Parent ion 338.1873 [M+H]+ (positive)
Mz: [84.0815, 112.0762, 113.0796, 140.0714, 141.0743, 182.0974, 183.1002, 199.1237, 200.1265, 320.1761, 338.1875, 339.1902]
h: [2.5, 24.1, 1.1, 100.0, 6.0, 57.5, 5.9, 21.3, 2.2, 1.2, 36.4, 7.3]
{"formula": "C20H23N3O2", "fragments": "182.0974 C13H12N+, 140.0714 C7H10NO2+, 112.0762 C6H10NO+", "diagnostic_ions": "84.0815 = tetrahydropyridinium (piperidine type)", "groups": "amide, lactam, benzene ring, pyridine", "smiles": "c1cccnc1C(NC(=O)CN1CCCCC1=O)c1cccc(C)c1", "instrument": "Bruker timsTOF Pro 2", "collision_energy": "20 eV", "ccs": "181.2"}
